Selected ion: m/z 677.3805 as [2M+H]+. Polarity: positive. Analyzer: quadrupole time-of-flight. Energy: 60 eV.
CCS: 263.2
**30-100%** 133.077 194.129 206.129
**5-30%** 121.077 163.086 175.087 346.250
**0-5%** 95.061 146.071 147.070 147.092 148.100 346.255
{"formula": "C18H22N6O", "groups": "lactam; nitrile; pyridine; pyrazole", "smiles": "Cc1ccc(C#N)c(NCC2CCC(=O)N(C)C2c2cnn(C)c2)n1"}
